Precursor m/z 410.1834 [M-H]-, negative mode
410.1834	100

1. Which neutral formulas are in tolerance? C21H25N5O4 (+0.1 ppm), C22H21N9 (-3.2 ppm), C17H32F2N3O2PS (-3.4 ppm), C20H30ClN3O4 (-4.4 ppm); 46 CHNOPSFCl formulas within 5 ppm
2. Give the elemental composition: C21H25N5O4
3. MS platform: Orbitrap ID-X
4. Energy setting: NCE 20
